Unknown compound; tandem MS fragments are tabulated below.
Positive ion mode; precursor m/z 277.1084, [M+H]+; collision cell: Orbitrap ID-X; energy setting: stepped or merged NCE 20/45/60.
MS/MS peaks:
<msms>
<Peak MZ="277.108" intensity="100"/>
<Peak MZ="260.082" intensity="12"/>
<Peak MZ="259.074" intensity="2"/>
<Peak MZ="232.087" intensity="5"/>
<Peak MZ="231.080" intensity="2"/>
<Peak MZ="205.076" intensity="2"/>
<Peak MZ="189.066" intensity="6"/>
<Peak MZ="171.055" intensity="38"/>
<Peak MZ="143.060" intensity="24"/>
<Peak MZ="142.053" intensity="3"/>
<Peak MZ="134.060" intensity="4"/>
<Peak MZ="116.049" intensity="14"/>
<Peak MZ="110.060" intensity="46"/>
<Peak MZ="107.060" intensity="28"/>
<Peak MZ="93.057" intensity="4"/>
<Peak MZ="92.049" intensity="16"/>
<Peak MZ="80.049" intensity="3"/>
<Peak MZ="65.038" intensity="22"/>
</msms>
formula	C16H12N4O
smiles	n1ccccc1Cn1ncc2c([nH]c3ccccc32)c1=O
